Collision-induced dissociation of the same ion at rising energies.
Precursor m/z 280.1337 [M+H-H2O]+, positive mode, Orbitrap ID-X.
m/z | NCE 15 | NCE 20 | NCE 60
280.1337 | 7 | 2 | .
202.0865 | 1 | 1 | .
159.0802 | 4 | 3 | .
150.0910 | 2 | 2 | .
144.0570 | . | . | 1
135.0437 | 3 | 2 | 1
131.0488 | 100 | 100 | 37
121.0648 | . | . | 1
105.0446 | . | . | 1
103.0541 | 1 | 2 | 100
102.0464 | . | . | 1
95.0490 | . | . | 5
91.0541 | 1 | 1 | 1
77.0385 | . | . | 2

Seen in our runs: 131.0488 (C9H7O+) tops the low-energy scan, 103.0541 (C8H7+) tops the high-energy scan.
Fragments	131.0488 C9H7O+; 103.0541 C8H7+
Formula	C18H19NO3
Class	Phenylpropanoids and polyketides > Cinnamic acids and derivatives > Cinnamic acid amides
Name	(-)-aegeline
Smiles	COc1ccc(C(O)CNC(=O)C=Cc2ccccc2)cc1
